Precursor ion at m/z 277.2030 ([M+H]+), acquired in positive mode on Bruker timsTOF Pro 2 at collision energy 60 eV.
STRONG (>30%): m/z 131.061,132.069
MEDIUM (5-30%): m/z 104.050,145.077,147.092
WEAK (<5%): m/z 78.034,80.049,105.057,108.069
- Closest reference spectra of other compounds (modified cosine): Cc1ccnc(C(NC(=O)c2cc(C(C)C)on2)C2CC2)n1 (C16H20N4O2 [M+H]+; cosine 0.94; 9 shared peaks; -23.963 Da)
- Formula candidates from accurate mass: C15H24N4O (+2.6 ppm), C14H29ClN2O (-4.0 ppm), C15H32S2 (+4.3 ppm), C14H28O5 (+7.4 ppm), C8H21FN10 (+8.2 ppm); 8 CHNOPSFCl formulas within 10 ppm
- Formula: C15H24N4O
- Top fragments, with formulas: 147.092 C9H11N2+; 145.077 C9H9N2+; 132.069 C8H8N2+; 131.061 C8H7N2+; 104.050 C7H6N+
- Which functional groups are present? urea, pyrimidine
- Which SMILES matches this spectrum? CCN(C(=O)NC(c1nccc(C)n1)C1CC1)C(C)C
